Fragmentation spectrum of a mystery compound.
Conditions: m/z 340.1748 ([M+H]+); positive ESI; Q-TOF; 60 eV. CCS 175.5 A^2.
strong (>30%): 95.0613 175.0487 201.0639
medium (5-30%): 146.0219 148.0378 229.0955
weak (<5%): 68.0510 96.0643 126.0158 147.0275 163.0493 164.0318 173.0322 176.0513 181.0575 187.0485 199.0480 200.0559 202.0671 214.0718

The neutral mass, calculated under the [M+H]+ assumption, is 340.1748 - 1.0073 = 339.1675 Da.
34 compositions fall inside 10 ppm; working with C16H20F3N5 (+1.3 ppm; RDBE 8).
Main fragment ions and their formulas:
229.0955 C11H12F3N2+, loss of C5H9N3
201.0639 C9H8F3N2+, loss of C7H13N3
175.0487 C7H6F3N2+, loss of C9H15N3
146.0219 C6H3F3N+, loss of C10H18N4
95.0613 C5H7N2+, loss of C11H14F3N3
Pieces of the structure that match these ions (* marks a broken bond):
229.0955 *C1CCN(c2ccc(C(F)(F)F)cn2)CC1
146.0219 *c1ccc(C(F)(F)F)cn1
95.0613 *Cc1c[nH]nc1C
The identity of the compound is Cc1n[nH]cc1CNC1CCN(c2ccc(C(F)(F)F)cn2)CC1, formula C16H20F3N5.
